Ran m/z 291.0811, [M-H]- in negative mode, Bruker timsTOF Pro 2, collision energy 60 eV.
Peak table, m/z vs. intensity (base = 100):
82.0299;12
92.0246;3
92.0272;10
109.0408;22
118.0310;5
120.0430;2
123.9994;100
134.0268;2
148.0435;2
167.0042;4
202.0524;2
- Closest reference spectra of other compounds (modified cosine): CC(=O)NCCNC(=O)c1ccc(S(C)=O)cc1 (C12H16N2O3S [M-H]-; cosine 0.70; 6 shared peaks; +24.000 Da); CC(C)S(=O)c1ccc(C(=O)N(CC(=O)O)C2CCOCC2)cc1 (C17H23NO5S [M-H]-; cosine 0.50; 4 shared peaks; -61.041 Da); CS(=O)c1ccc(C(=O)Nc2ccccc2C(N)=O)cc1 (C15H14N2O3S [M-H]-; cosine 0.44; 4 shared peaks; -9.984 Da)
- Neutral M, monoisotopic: 292.0882
- what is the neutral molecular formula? C14H16N2O3S
- Peak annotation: 123.9994 C6H4OS-, 109.0408 C5H5N2O-, 82.0299 C4H4NO-
- Structure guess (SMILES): Cc1noc(C)c1CNC(=O)c1ccc(S(C)=O)cc1
